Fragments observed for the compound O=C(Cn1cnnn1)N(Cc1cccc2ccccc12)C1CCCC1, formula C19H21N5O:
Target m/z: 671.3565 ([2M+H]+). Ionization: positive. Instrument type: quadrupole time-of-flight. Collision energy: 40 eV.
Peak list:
Product m/z	I(rel)	assignment
98.096	6	C6H12N+
112.051	5
141.071	100	C11H9+
213.102	6
240.114	5
308.174	10
336.183	27	C19H22N5O+
CCS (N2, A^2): 277.1
